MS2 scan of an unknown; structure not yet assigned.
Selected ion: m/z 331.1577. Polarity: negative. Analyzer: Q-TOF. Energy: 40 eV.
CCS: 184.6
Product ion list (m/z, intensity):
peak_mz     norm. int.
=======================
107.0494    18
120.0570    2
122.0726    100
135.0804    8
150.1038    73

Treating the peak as [M-H]- leaves a neutral of 331.1577 + 1.0073 = 332.1650 Da.
Of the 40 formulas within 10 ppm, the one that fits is C17H21FN4O2 (+0.4 ppm, RDBE 9).
Fragment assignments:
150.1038 C8H12N3-, loss of C9H8FNO2
122.0726 C6H8N3-, loss of C11H12FNO2
107.0494 C7H7O-, loss of C10H13FN4O
Which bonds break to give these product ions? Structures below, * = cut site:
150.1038 *Nc1cc(C2CCC2)nn1C
107.0494 *c1cc(*)cc(OC)c1
Identification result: 3-(3-cyclobutyl-1-methyl-1H-pyrazol-5-yl)-1-[(3-fluoro-5-methoxyphenyl)methyl]urea (C17H21FN4O2) with SMILES COc1cc(F)cc(CNC(=O)Nc2cc(C3CCC3)nn2C)c1.
